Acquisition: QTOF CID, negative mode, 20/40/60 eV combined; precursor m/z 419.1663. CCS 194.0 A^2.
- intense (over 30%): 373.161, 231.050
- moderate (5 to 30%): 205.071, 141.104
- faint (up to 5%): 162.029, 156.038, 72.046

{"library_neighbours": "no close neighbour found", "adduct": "[M+HCOO]-", "neutral_mass": "374.1678", "formula": "C15H21F3N6O2", "neutral_losses": "CH2O2 (formic acid from the adduct) to 373.161", "rdbe": "7", "smiles": "CNC(=O)C1CCCN(C(=O)NCCNc2nccc(C(F)(F)F)n2)C1", "name": "N3-methyl-N1-(2-{[4-(trifluoromethyl)pyrimidin-2-yl]amino}ethyl)piperidine-1,3-dicarboxamide"}
